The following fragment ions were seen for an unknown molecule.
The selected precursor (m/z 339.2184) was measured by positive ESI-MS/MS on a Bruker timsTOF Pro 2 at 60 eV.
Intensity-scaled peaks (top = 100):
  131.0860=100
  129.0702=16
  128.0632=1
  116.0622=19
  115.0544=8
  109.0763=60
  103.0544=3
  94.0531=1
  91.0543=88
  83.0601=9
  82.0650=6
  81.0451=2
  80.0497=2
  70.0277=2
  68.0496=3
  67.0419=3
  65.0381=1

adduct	[M+H]+
formula	C20H26N4O
smiles	CC(NC(=O)N(C1CC1)C1CCCc2ccccc21)c1cnn(C)c1
